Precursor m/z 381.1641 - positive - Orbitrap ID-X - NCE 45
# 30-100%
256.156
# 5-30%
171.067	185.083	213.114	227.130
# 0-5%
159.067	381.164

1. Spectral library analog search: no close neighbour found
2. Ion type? [M+H]+
3. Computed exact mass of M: 380.1572
4. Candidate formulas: C16H30Cl2N4S (0.0 ppm), C17H19F3N6O (-1.1 ppm), C16H26F2N2O4S (-3.4 ppm), C14H28N4O4S2 (+4.3 ppm), C11H24ClF3N6O3 (+4.7 ppm); 52 CHNOPSFCl formulas within 5 ppm
5. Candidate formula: C17H19F3N6O
6. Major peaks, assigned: 256.156 C14H18N5+; 227.130 C13H15N4+; 213.114 C12H13N4+; 185.083 C10H9N4+; 171.067 C9H7N4+; 159.067 C8H7N4+
7. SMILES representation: CCC1CN(C(=O)NCC(F)(F)F)CC1c1cnc2cnc3[nH]ccc3n12
8. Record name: Upadacitinib
